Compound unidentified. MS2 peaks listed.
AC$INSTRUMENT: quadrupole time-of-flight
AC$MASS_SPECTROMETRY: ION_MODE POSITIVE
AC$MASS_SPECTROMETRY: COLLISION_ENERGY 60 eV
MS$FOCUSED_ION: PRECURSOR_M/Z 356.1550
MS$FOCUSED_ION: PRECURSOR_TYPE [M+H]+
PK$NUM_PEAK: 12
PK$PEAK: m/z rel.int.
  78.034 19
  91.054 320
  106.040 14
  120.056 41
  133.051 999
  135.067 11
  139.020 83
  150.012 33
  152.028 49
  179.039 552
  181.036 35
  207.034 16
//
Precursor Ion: C18H22N5OS+
Formula: C18H21N5OS
Smiles: CC(C)N(Cc1ccccc1)C(=O)CSc1ncnc2c1cnn2C
